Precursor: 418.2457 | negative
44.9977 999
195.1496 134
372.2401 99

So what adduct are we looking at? [M+HCOO]-. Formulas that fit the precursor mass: C20H39NOS2 (+0.5 ppm), C20H31N5O2 (-0.7 ppm), C15H31F4N5O (+2.7 ppm), C19H35NO6 (+2.8 ppm), C15H34F3N5S (-3.2 ppm); 10 CHNOPSFCl formulas within 5 ppm. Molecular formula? C20H31N5O2. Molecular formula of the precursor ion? C21H32N5O4-. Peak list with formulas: 372.2401 C20H30N5O2-, 195.1496 C11H19N2O-. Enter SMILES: CC(=O)N1CCN(C(=O)NCc2cnc3n2CCCC3)CC12CCCCC2. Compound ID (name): 1-acetyl-N-({5H,6H,7H,8H-imidazo[1,2-a]pyridin-3-yl}methyl)-1,4-diazaspiro[5.5]undecane-4-carboxamide. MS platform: Orbitrap ID-X. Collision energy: NCE 20.
